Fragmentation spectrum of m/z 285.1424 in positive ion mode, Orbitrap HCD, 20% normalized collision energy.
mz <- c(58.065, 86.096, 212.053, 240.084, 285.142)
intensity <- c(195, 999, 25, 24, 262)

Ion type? [M+H]+. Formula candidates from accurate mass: C17H20N2S (+1.4 ppm), C14H21FN2OS (-2.6 ppm), C15H22FO2P (+3.4 ppm); 11 CHNOPSFCl formulas within 5 ppm. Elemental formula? C17H20N2S. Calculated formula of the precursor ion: C17H21N2S+. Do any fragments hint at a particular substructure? 58.065 = dimethyliminium. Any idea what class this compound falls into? Benzothiazines / Phenothiazines. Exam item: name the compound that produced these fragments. promazine. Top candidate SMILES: CN(C)CCCN1c2ccccc2Sc2ccccc21.
